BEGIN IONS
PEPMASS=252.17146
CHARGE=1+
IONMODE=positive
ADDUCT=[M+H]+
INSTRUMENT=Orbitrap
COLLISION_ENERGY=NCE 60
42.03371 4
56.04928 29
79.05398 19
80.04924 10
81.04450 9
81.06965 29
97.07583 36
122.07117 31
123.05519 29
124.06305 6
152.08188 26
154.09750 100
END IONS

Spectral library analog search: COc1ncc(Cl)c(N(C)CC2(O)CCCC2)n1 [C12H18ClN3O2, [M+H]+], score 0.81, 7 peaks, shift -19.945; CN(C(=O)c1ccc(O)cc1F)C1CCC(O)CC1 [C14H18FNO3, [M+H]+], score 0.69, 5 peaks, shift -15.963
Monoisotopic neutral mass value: 251.1634
Which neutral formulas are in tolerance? C10H22FN3O3 (-1.3 ppm), C13H21N3O2 (+3.2 ppm), C11H26NO3P (-3.4 ppm), C12H26ClNO2 (-4.1 ppm)
Predicted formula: C13H21N3O2
Top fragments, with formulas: 154.09750 C7H12N3O+, 152.08188 C7H10N3O+, 123.05519 C6H7N2O+, 122.07117 C6H8N3+, 97.07583 C5H9N2+, 81.06965 C6H9+, 79.05398 C6H7+, 56.04928 C3H6N+
SMILES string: COc1nc(C)cc(N(C)CC2(O)CCCC2)n1
